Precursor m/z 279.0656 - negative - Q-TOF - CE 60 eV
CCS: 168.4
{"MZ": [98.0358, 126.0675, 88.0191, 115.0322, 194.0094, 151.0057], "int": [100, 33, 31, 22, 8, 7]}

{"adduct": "[M-H]-", "candidate_formulas": "C12H13ClN4O2 (+0.6 ppm), C9H14ClFN4O3 (-3.5 ppm), C12H15F3O2S (-5.7 ppm), C9H13FN2O7 (+7.8 ppm); 44 CHNOPSFCl formulas within 10 ppm", "formula": "C12H13ClN4O2", "fragments": "151.0057 C7H4ClN2-, 98.0358 C3H4N3O-", "rdbe": "8", "smiles": "CCNC(=O)CNc1nc(-c2cccc(Cl)c2)no1"}
